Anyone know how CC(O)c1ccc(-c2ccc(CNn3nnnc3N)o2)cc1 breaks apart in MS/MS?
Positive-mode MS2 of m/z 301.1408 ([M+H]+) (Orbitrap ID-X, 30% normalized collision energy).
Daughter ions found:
MZ,int,label
159.0799,3,C11H11O+
183.0802,4,C13H11O+
184.0878,62,
186.0671,8,
201.0907,100,C13H13O2+
216.1017,4,C13H14NO2+
